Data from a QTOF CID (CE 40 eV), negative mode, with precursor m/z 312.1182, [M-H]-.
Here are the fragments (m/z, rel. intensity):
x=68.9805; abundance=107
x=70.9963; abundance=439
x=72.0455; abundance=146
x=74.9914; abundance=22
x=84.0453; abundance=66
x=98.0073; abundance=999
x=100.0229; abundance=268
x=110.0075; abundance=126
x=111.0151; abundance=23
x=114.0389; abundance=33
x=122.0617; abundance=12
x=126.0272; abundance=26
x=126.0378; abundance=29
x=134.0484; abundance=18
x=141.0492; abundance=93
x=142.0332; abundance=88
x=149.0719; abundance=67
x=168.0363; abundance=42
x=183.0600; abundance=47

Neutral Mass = 313.1249
Candidate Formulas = C17H19N3OS (+1.9 ppm), C15H24NO2PS (-3.4 ppm), C15H21FNO3P (+3.7 ppm), C12H19F4N3S (+6.1 ppm), C17H16FN3O2 (+9.0 ppm); 36 CHNOPSFCl formulas within 10 ppm
Formula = C17H19N3OS
Fragments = 110.0075 C5H4NS-; 100.0229 C4H6NS-; 98.0073 C4H4NS-; 72.0455 C3H6NO-; 68.9805 C3HS-
Smiles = Cc1ncsc1CN(C)C(=O)CCc1c[nH]c2ccccc12
